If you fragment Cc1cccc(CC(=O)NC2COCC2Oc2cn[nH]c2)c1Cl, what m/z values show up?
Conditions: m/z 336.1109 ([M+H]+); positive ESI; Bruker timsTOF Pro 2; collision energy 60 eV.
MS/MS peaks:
77.0393 16 C6H5+
80.0502 3 C5H6N+
85.0403 9 C3H5N2O+
97.0400 3 C4H5N2O+
102.0470 2 C8H6+
103.0549 32 C8H7+
139.0314 100 C8H8Cl+
